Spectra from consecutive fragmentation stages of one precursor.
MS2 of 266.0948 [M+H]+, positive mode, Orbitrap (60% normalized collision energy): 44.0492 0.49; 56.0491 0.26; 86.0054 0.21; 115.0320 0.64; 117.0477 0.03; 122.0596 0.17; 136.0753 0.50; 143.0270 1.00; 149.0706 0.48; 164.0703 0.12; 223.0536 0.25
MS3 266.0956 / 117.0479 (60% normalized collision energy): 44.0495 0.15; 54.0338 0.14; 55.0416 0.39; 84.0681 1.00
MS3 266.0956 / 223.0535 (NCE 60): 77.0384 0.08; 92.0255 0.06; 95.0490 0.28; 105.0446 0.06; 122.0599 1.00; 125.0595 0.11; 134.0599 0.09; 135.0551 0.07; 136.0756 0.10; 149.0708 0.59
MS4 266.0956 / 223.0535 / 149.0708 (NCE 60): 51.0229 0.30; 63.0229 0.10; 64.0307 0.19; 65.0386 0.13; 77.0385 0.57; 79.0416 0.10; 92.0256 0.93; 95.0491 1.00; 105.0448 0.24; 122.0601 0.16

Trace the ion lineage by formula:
C12H16N3O2S+, minus C8H7NO2 gives C4H9N2S+
C12H16N3O2S+, minus C2H5N gives C10H11N2O2S+
Question: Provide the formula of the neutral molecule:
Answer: C12H15N3O2S
Question: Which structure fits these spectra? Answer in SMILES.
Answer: COc1ccc(NC(=O)CSC2=NCCN2)cc1
